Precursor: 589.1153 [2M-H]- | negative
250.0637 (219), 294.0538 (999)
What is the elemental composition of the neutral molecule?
C14H14ClNO4
Annotate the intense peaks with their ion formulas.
294.0538 C14H13ClNO4-; 250.0637 C13H13ClNO2-
Which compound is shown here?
3-chloro-5-{7-oxabicyclo[2.2.1]heptane-2-amido}benzoic acid
Elucidated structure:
O=C(O)c1cc(Cl)cc(NC(=O)C2CC3CCC2O3)c1
Which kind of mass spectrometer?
Bruker timsTOF Pro 2
Collision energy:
stepped 20/40/60 eV
CCS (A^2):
257.2
